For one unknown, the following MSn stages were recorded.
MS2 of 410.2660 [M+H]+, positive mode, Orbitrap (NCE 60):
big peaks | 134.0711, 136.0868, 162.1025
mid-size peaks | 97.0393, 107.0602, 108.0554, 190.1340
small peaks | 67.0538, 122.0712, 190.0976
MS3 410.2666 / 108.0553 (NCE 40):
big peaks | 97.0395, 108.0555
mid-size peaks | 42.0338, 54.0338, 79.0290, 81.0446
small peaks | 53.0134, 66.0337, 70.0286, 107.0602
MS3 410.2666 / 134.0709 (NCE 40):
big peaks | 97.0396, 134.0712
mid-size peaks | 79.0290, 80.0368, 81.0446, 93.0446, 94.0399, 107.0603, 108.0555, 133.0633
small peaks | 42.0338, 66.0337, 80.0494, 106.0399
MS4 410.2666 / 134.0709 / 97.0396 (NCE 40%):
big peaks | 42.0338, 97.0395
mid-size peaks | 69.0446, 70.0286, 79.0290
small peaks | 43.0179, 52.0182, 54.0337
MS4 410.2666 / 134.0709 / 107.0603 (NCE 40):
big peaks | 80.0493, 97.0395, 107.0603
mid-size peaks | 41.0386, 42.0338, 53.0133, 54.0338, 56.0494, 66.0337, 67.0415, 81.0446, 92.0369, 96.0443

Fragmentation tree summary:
C22H32N7O+, minus C17H26N4O gives C5H6N3+
C22H32N7O+, minus C15H24N4O gives C7H8N3+, minus CHN gives C6H7N2+
1. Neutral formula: C22H31N7O
2. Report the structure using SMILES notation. Cc1cc(N2CCC(N(C)C(=O)C3CCCN(c4ncccn4)C3)CC2)nc(C)n1
